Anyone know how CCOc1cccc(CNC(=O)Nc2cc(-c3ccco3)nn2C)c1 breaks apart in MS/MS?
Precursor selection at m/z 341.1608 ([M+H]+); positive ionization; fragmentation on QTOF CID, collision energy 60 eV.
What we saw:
[119.061, 100] = C7H7N2+
[92.050, 65] = C6H6N+
[149.059, 36] = C9H9O2+
[162.067, 34] = C8H8N3O+
[136.088, 33] = C7H10N3+
[121.040, 30]
[105.045, 28] = C6H5N2+
[135.056, 26] = C7H7N2O+
[107.056, 22]
[106.053, 21] = C6H6N2+
[120.056, 21] = C6H6N3+
[95.061, 17]
CCS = 184.3
